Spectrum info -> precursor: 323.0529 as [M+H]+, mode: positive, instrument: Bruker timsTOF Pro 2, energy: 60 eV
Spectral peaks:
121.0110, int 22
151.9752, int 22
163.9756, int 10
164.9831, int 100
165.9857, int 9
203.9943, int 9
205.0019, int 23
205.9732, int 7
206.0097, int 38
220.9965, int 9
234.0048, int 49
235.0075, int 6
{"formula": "C14H14N2O3S2", "smiles": "CCONC(=O)COc1cc2sc(C)nc2c2sccc12", "name": "N-ethoxy-2-({4-methyl-5,12-dithia-3-azatricyclo[7.3.0.0,2,6]dodeca-1(9),2(6),3,7,10-pentaen-8-yl}oxy)acetamide"}
